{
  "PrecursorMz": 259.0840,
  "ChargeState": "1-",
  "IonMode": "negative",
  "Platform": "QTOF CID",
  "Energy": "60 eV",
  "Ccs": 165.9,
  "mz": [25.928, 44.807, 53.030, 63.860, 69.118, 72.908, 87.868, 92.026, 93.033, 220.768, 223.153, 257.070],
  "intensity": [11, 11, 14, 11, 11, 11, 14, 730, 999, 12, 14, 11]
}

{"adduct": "[M-H]-", "candidate_formulas": "C12H12N4O3 (+1.3 ppm), C7H12F4N4O2 (+6.3 ppm), C10H9FN8 (-8.2 ppm); 23 CHNOPSFCl formulas within 10 ppm", "formula": "C12H12N4O3", "precursor_ion": "C12H11N4O3-", "fragments": "93.033 C6H5O-, 92.026 C4H2N3-", "groups": "carboxylic acid; benzene ring", "smiles": "O=C(O)c1cccc(OCc2nnnn2C2CC2)c1"}
